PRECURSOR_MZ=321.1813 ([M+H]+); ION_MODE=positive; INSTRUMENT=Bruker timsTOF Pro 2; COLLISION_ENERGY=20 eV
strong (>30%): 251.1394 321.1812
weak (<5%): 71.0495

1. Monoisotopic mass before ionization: 320.1736
2. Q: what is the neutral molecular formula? C17H24N2O4
3. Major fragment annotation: 251.1394 C13H19N2O3+
4. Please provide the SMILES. CC1(C)CN(C(=O)c2ccnc(OC3CCOC3)c2)CCCO1
5. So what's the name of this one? 2,2-dimethyl-4-[2-(oxolan-3-yloxy)pyridine-4-carbonyl]-1,4-oxazepane
